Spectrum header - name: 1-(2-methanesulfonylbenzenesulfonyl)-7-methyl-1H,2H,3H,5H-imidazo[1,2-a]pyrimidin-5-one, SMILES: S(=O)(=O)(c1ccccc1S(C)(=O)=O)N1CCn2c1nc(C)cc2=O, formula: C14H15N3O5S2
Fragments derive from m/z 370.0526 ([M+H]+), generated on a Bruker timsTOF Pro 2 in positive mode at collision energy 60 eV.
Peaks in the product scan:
(81.035, 1000) (91.055, 148) (97.012, 95) [C5H5S+] (108.057, 219) [C5H6N3+] (109.029, 468)
(109.041, 95) [C5H5N2O+] (110.037, 221) (111.027, 82) [C6H7S+] (123.080, 104) (150.067, 929) [C7H8N3O+]
(152.083, 522) [C7H10N3O+] (226.098, 286)
Collision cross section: 173.0
